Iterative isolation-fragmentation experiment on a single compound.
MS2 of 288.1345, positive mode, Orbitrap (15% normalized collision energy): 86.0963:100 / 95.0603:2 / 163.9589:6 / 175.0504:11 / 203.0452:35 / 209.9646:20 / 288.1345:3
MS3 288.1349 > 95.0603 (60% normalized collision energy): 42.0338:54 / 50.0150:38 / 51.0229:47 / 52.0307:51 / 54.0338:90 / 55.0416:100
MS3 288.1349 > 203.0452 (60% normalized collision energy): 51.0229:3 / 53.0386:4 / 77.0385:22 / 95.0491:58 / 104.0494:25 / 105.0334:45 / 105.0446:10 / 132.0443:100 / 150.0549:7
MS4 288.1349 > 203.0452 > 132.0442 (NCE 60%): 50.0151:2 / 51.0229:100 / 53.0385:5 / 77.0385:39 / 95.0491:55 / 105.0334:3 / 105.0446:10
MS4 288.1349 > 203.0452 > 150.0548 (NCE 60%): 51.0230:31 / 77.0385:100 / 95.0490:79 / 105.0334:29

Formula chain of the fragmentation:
C15H18N3O3+ -(C5H11N)-> C10H7N2O3+
Ion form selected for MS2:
[M+H]+
What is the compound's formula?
C15H17N3O3
Tentative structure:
O=C(Cn1c(=O)[nH]c(=O)c2ccccc21)N1CCCCC1
